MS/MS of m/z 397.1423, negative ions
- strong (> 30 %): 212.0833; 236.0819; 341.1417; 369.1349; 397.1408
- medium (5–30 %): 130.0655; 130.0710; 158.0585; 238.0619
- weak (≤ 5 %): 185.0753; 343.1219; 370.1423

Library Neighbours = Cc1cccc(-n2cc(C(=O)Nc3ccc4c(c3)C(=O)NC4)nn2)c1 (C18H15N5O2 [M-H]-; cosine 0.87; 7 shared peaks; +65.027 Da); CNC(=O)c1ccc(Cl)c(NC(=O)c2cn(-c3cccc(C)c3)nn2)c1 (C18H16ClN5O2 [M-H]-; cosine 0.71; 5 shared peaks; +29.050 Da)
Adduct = [M-H]-
Candidate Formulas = C9H25F3N8O2S2 (+0.4 ppm), C22H18N6O2 (+1.1 ppm), C12H25ClFN8O2P (-3.7 ppm); 141 CHNOPSFCl formulas within 10 ppm
Formula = C22H18N6O2
Smiles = Cc1cccc(-n2cc(C(=O)Nc3ccc(NC(=O)c4ccccc4)nc3)nn2)c1
Name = N-(6-benzamidopyridin-3-yl)-1-(3-methylphenyl)-1H-1,2,3-triazole-4-carboxamide
Instrument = Bruker timsTOF Pro 2
Collision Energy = 20 eV
Ccs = 213.5
